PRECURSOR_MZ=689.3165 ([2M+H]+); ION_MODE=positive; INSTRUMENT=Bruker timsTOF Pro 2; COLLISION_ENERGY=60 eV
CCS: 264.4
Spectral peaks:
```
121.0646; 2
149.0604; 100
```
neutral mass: 344.1536
formula: C19H21FN2O3
precursor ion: C38H43F2N4O6+
smiles: COc1ccc(C(=O)NCCNC(=O)Cc2ccc(F)cc2)c(C)c1
